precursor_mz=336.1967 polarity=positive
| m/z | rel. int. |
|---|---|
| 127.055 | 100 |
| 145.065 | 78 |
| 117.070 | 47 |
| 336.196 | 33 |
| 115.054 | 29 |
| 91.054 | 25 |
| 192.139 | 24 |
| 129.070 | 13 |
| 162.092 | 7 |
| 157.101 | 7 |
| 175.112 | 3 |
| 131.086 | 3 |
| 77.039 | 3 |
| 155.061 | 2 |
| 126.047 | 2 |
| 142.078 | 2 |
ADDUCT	[M+H]+
FORMULA	C22H25NO2
PRECURSOR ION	C22H26NO2+
FRAGMENTS	145.065 C10H9O+, 127.055 C10H7+, 117.070 C9H9+, 115.054 C9H7+, 91.054 C7H7+
SMILES	O=C(NCC1(c2ccccc2)CCOCC1)C1CC1c1ccccc1
INSTRUMENT	Bruker timsTOF Pro 2
COLLISION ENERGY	stepped 20/40/60 eV
CCS	184.8
